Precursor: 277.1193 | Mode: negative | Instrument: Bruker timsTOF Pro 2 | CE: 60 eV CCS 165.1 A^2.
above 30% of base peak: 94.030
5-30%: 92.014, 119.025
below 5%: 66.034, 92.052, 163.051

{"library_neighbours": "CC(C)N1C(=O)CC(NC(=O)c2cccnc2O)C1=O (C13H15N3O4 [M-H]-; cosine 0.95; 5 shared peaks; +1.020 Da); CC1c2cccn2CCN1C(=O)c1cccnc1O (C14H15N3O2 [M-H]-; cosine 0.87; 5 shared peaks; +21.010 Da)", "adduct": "[M-H]-", "candidate_formulas": "C14H18N2O4 (-0.3 ppm), C9H19ClN6O2 (+2.8 ppm), C8H19N6O3P (+3.4 ppm), C12H15FN6O (-9.2 ppm); 19 CHNOPSFCl formulas within 10 ppm", "formula": "C14H18N2O4", "fragments": "119.025 C6H3N2O-, 94.030 C5H4NO-, 92.014 C5H2NO-", "groups": "ester, amide, pyridine, piperidine", "smiles": "c1(C(=O)N2CCCC(C(=O)OCC)C2)cccnc1O"}
